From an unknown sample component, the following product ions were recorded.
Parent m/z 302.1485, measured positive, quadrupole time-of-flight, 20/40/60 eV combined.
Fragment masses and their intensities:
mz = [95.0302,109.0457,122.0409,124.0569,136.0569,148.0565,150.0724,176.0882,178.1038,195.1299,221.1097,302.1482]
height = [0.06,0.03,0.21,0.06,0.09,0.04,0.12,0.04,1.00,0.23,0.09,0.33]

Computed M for [M+H]+: 302.1485 - 1.0073 = 301.1412
Considering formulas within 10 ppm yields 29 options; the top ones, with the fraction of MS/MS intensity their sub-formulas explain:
C11H19F4N3O2 -0.4 ppm, 100%
C14H18F3N3O +3.4 ppm, 100%
C14H21F2N3S -4.0 ppm, 100%
C17H17F2N3 +7.2 ppm, 100%
C11H22F3N3OS -7.8 ppm, 100%
Fragment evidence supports C14H18F3N3O and C17H17F2N3 equally; accepted formula C14H18F3N3O at +3.4 ppm with RDBE 6.
Which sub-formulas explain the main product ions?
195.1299 C8H17F2N2O+, loss of C6H2FN
178.1038 C8H14F2NO+, loss of C6H5FN2
150.0724 C6H10F2NO+, loss of C8H9FN2
136.0569 C5H8F2NO+, loss of C9H11FN2
122.0409 C4H6F2NO+, loss of C10H13FN2
Final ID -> O=C(NCC(F)F)NC1CCCN(c2ccccc2F)C1 | C14H18F3N3O
